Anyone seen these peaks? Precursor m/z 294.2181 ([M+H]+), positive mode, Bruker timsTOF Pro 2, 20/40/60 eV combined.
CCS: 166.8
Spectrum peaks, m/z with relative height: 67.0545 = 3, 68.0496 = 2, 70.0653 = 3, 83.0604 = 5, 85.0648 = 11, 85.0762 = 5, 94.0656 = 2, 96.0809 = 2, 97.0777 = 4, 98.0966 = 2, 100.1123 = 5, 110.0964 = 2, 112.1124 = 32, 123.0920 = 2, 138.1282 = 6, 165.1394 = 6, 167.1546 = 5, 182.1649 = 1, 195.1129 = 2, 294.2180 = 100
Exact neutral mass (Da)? 293.2103
What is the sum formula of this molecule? C16H27N3O2
What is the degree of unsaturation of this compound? 5
Tentative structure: CC1CCN(CCCc2noc(C3CCC(C)O3)n2)CC1
